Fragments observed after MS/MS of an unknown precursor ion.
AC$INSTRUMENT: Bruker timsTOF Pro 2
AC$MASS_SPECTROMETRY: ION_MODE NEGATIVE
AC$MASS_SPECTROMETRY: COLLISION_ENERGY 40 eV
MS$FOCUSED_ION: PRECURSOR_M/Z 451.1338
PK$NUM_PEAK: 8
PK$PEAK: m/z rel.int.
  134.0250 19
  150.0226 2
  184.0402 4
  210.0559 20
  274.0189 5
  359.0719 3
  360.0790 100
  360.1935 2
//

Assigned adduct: [M-H]-. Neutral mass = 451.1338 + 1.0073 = 452.1411 Da.
Of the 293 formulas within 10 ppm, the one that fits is C24H24N2O5S (+1.1 ppm, RDBE 14).
Interpretation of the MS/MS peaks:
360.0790 C17H16N2O5S-, loss of C7H7
359.0719 C17H15N2O5S-, loss of toluene (C7H8)
274.0189 C13H8NO4S-, loss of C11H15NO
210.0559 C13H8NO2-, loss of C11H15NO3S
134.0250 C7H4NO2-, loss of C17H19NO3S
Confirmed: O=C(Nc1ccc(OCc2ccccc2)cc1)c1cccc(S(=O)(=O)N2CCOCC2)c1 (C24H24N2O5S).
